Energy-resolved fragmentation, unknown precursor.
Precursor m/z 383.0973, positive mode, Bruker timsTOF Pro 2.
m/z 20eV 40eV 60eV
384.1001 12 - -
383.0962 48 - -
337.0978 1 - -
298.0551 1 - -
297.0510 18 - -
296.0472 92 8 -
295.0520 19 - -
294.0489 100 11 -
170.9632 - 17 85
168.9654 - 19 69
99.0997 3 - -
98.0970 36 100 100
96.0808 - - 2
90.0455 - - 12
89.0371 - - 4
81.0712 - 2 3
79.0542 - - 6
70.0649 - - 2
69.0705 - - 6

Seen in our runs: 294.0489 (C14H17BrNO+) tops the low-energy scan, 98.0970 (C6H12N+) tops the high-energy scan.
1. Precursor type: [M+H]+
2. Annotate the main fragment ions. 294.0489 C14H17BrNO+, 168.9654 C7H6Br+, 98.0970 C6H12N+, 90.0455 C7H6+
3. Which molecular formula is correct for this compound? C17H23BrN2O3
4. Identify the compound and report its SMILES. CN(CC(=O)O)C1CCCN(C(=O)Cc2ccccc2Br)CC1
